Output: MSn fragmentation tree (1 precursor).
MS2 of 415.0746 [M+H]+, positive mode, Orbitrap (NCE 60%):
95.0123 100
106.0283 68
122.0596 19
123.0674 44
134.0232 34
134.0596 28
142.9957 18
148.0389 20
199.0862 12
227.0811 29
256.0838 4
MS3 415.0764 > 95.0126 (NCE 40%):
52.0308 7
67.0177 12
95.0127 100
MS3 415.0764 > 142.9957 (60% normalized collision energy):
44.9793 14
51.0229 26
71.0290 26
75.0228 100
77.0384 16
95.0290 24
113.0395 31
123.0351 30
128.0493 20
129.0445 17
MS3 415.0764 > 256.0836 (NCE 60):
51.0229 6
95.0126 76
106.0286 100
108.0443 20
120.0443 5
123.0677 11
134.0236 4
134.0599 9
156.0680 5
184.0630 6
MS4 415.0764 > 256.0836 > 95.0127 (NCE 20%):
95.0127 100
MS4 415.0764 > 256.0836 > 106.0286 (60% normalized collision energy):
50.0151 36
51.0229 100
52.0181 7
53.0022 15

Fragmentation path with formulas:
C20H16FN2O5S+ -(C14H12N2O4)-> C6H4FOS+
C20H16FN2O5S+ -(C6H4FO2S)-> C14H12N2O3+ -(C8H8NO2)-> C6H4NO+
- What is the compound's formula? C20H15FN2O5S
- Annotated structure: COc1ccc(Nc2oc(-c3ccco3)nc2S(=O)(=O)c2ccc(F)cc2)cc1
